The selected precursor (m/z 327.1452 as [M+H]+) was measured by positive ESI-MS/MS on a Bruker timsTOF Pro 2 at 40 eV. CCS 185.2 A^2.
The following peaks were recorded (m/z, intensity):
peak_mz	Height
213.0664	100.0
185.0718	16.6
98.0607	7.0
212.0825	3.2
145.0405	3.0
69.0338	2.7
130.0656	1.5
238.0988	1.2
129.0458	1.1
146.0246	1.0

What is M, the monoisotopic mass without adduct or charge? 326.1379
Annotated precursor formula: C17H19N4O3+
Annotated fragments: 213.0664 C12H9N2O2+, 185.0718 C11H9N2O+, 98.0607 C5H8NO+
m/z 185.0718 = C11H9N2O+
The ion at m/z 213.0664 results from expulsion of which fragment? C5H10N2O
Determine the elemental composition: C17H18N4O3
DBE: 11
Annotated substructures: amide; lactam; benzene ring
Canonical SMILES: CN1CCC(NC(=O)c2cccc(-c3noc(C4CC4)n3)c2)C1=O
Which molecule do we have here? 3-(5-cyclopropyl-1,2,4-oxadiazol-3-yl)-N-(1-methyl-2-oxopyrrolidin-3-yl)benzamide
